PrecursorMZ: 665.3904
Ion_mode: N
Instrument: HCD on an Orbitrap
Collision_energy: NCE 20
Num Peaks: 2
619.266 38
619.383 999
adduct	[M+HCOO]-
formula	C35H56O9
fragments	619.383 C35H55O9-
neutral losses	CH2O2 (formic acid from the adduct) to 619.383
class	Steroidal glycosides
smiles	CC(=CCCC(C)C1CC(O)C2(C)C3CCC4C(C)(C)C(OC5OCC(O)C(O)C5O)CCC45CC35CC(O)C12C)C(=O)O
